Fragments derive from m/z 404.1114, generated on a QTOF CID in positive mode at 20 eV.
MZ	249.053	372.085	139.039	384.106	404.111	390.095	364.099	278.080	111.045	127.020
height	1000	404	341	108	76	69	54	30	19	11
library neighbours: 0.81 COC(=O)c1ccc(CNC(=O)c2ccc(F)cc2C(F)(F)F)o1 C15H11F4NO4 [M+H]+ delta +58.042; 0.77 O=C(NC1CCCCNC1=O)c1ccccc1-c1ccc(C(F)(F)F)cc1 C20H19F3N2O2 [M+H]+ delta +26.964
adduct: [M+H]+
neutral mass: 403.1031
formula: C21H16F3NO4
fragments: 390.095 C20H15F3NO4+, 384.106 C21H16F2NO4+, 372.085 C20H13F3NO3+, 364.099 C21H15FNO4+, 249.053 C14H8F3O+, 139.039 C7H7O3+
smiles: COC(=O)c1ccc(CNC(=O)c2ccccc2-c2ccc(C(F)(F)F)cc2)o1
